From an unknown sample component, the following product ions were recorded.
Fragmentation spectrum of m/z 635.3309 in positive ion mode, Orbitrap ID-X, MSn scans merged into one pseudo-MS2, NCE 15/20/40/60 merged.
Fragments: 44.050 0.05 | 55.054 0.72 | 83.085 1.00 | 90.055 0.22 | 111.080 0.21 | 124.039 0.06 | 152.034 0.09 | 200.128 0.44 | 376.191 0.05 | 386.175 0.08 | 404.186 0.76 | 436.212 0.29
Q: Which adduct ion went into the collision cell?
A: [M+H-H2O]+
Q: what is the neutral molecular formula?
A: C36H48N2O9
Q: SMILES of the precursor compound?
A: CC1C(OC(=O)C(C)NC(=O)C2CCCCC2)CC=CC=CC=CC(OC)CC(=O)NC2=CC(=O)C(O)=C(CCC=C(C)C1O)C2=O
Q: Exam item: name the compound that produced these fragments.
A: Hydroxymycotrienin A
